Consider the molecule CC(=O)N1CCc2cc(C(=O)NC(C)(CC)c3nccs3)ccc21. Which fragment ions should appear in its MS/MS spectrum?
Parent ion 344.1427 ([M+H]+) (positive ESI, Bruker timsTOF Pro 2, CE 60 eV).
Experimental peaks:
- Strong [30-100%]: 118.066 146.060
- Medium [5-30%]: 91.055 98.006 117.058 125.030 140.054
- Weak [0-5%]: 99.014 105.071 147.117 188.071
